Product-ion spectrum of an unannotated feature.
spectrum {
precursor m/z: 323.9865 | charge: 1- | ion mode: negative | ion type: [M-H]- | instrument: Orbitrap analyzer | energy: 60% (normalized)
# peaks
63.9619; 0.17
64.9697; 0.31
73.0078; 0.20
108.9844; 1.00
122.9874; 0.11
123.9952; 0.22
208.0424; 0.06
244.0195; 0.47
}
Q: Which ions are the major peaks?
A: 244.0195 C10H11ClNO2S-; 108.9844 C6H2Cl-; 64.9697 HO2S-
Q: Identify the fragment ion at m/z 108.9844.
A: C6H2Cl-
Q: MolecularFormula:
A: C11H13Cl2NO4S
Q: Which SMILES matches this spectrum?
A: CC(C)CNS(=O)(=O)c1cc(C(=O)O)c(Cl)cc1Cl
